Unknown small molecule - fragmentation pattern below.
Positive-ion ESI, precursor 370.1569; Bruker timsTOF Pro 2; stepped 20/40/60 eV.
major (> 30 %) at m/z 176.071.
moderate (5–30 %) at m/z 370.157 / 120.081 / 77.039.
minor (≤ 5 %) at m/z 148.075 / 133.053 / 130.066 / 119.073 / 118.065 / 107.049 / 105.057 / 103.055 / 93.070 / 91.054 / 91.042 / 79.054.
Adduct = [M+H-CH3OH]+
Formula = C21H24FN3O4
Smiles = CCCc1c(C(=O)Nc2ccc(F)c(N3CCCC3=O)c2)[nH]c(C)c1C(=O)OC
